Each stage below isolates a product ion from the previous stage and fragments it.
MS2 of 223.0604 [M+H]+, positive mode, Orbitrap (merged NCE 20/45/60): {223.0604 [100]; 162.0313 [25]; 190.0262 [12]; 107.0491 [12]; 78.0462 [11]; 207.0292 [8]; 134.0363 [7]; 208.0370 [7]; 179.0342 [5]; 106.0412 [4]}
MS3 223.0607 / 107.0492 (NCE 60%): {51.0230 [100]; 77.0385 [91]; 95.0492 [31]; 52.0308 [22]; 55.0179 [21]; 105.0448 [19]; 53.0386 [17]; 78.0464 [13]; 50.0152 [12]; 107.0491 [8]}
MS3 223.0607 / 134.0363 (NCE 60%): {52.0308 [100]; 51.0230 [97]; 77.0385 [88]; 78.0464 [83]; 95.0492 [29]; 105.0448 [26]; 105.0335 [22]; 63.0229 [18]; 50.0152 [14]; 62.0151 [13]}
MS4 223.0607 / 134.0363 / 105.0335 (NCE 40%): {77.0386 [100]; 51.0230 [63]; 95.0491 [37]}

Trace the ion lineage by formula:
C11H11O5+, minus C3H5O3 gives C8H6O2+, minus CHO gives C7H5O+
Write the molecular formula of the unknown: C11H10O5
Biosynthetic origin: Shikimates and Phenylpropanoids / Coumarins / Simple coumarins
Compound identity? Fraxidin
Molecular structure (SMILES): COc1cc2ccc(=O)oc2c(O)c1OC
Known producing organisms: Saposhnikovia divaricata, Salsola laricifolia, among others
